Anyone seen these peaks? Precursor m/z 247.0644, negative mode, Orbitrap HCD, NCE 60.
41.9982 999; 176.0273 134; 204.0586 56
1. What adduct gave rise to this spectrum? [M-H]-
2. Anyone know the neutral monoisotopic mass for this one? 248.0716
3. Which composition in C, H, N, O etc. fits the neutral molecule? C13H13ClN2O
4. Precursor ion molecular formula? C13H12ClN2O-
5. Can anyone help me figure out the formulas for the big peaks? 204.0586 C12H11ClN-; 176.0273 C10H7ClN-; 41.9982 CNO-
6. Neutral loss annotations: CHNO (isocyanic acid) to 204.0586
7. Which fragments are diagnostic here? 41.9982 = cyanate
8. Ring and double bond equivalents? 8
9. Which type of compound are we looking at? Indoles and derivatives / Carbazoles
10. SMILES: c12cc(Cl)ccc1[nH]c1c2CCCC1C(N)=O
